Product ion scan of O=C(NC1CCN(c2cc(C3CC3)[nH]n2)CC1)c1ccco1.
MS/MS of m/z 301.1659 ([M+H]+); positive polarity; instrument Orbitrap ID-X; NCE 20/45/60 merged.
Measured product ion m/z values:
+++ (above 30% of base peak): 136.087 [C7H10N3+] 301.166 [C16H21N4O2+] 190.134 [C11H16N3+] | ++ (5-30%): 162.103 [C9H12N3+] 134.071 [C7H8N3+] 108.055 [C5H6N3+] 55.054 [C4H7+] | + (below 5%): 95.013 [C5H3O2+] 188.119 [C11H14N3+] 126.066 120.056 [C6H6N3+]
